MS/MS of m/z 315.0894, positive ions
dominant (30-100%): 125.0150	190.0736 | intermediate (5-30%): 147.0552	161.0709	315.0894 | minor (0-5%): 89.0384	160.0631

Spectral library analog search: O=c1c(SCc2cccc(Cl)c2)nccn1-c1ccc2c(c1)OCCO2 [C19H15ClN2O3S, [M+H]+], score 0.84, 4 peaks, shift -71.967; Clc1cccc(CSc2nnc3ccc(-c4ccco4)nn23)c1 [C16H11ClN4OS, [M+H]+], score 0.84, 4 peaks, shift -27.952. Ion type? [M+H]+. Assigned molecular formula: C17H15ClN2O2. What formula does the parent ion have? C17H16ClN2O2+. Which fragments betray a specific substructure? 125.0150 = chlorobenzyl. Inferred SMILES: c1(OC)cc(N)c2nc(OCc3cccc(Cl)c3)ccc2c1. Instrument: Orbitrap ID-X. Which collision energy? NCE 20/30/60 merged.
